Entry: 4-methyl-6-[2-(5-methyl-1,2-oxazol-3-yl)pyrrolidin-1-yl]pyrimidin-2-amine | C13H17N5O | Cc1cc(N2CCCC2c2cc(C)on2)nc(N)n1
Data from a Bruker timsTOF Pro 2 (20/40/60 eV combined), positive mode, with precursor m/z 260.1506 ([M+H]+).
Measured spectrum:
|mass/charge|relative abundance|Ion|
|-----|-----|-----|
|67.029|4.3||
|70.065|2.8|C4H8N+|
|82.052|6.0|C4H6N2+|
|83.060|2.6|C4H7N2+|
|108.056|10.8|C5H6N3+|
|109.064|9.4|C7H9O+|
|123.079|5.8|C8H11O+|
|136.076|2.7|C8H10NO+|
|137.083|6.4|C6H9N4+|
|149.083|21.7|C7H9N4+|
|150.090|19.4||
|160.087|3.9|C9H10N3+|
|177.114|58.1|C9H13N4+|
|204.124|2.0|C10H14N5+|
|260.151|100.0|C13H18N5O+|
